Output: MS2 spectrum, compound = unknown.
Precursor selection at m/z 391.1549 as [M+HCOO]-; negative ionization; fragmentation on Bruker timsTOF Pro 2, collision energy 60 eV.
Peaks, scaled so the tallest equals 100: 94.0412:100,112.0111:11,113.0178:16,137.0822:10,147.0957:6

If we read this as [M+HCOO]-, the neutral should be 391.1549 - 44.9982 = 346.1567 Da.
formula_candidates=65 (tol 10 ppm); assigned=C16H22N6OS; error=-2.6 ppm; rdbe=9
Assigned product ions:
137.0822 C6H9N4-, loss of C11H14N2O3S
113.0178 C4H5N2S-, loss of C13H18N4O3
112.0111 C4H4N2S-, loss of C13H19N4O3
94.0412 C4H4N3-, loss of C13H19N3O3S
Assign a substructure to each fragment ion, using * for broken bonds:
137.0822 *NCCNc1ncccn1
113.0178 *N(*)c1nc(C)cs1
112.0111 *N(*)c1nc(C)cs1
94.0412 *Nc1ncccn1
Result: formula C16H22N6OS, SMILES Cc1csc(N2CCC(C(=O)NCCNc3ncccn3)CC2)n1
